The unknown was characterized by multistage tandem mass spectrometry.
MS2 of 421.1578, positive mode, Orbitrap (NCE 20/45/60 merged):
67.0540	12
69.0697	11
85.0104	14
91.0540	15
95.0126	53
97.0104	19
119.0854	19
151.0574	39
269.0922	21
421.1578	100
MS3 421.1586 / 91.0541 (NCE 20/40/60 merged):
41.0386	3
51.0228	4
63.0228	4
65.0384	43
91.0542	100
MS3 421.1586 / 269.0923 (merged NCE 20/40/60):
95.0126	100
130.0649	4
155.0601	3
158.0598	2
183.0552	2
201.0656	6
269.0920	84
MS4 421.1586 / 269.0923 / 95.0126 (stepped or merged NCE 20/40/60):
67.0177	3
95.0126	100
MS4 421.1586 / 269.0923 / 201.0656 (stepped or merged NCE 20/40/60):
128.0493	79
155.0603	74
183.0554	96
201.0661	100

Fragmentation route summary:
C24H25N2O3S+, minus C17H18N2O3S gives C7H7+
C24H25N2O3S+, minus C9H12S gives C15H13N2O3+, minus C10H10N2O gives C5H3O2+
C24H25N2O3S+, minus C9H12S gives C15H13N2O3+, minus C4H4O gives C11H9N2O2+
Q: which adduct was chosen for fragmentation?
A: [M+H]+
Q: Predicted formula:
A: C24H24N2O3S
Q: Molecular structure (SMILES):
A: O=C(c1ccco1)N1CCc2ccc(NC(=O)C3(c4cccs4)CCCC3)cc2C1
